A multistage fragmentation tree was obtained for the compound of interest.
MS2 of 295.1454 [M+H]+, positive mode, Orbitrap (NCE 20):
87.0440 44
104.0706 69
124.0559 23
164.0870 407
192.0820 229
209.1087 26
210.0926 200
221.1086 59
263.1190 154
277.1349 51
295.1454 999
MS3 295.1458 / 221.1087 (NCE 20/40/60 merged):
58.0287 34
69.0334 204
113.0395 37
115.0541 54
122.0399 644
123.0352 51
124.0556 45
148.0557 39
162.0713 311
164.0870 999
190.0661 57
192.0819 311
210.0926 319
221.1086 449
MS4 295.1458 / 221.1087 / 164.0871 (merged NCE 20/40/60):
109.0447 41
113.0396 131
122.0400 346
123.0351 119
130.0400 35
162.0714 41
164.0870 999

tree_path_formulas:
C15H20FN2O3+, minus C3H6O2 gives C12H14FN2O+, minus C2H3NO gives C10H11FN+
formula	C15H19FN2O3
smiles	COC(=O)CCNC(=O)C1CCN(c2ccccc2F)C1
